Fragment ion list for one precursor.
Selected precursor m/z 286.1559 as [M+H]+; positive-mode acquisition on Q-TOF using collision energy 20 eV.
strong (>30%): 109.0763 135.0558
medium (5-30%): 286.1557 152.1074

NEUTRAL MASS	285.1477
PRECURSOR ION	C16H20N3O2+
FRAGMENTS	152.1074 C9H14NO+; 135.0558 C7H7N2O+; 109.0763 C6H9N2+
FORMULA	C16H19N3O2
RDBE	9
GROUPS	alcohol; urea; benzene ring; pyridine
SMILES	c1cccc(CC(CO)NC(=O)Nc2ccncc2C)c1
NAME	1-[(2R)-1-hydroxy-3-phenylpropan-2-yl]-3-(3-methylpyridin-4-yl)urea
